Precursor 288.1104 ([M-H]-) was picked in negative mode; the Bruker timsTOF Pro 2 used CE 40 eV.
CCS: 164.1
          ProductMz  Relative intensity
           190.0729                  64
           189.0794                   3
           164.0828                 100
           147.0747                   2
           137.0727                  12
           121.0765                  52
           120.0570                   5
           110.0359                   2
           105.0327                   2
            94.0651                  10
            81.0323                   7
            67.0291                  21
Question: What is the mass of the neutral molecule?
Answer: 289.1175
Question: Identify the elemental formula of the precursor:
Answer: C13H14N5O3-
Question: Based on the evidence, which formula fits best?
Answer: C13H15N5O3
Question: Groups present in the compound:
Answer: carboxylic acid, amide, pyrazole
Question: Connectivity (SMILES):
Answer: n1(CC2CC2)cc(C(=O)Nc2ccn(CC(=O)O)n2)cn1
Question: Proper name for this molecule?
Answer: 2-{3-[1-(cyclopropylmethyl)-1H-pyrazole-4-amido]-1H-pyrazol-1-yl}acetic acid
